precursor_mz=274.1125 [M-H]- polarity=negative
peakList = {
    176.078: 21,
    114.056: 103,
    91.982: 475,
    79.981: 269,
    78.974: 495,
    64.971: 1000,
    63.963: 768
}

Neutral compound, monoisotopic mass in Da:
275.1191
Molecular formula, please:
C12H21NO4S
Major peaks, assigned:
91.982 CH2NO2S-; 79.981 H2NO2S-; 78.974 HNO2S-; 64.971 HO2S-; 63.963 O2S-
Resolved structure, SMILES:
O=C(O)C1CCN(S(=O)(=O)CC2CCCCC2)C1
Any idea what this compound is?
1-cyclohexylmethanesulfonylpyrrolidine-3-carboxylic acid
MS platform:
Bruker timsTOF Pro 2
CE:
60 eV
CCS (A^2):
161.9
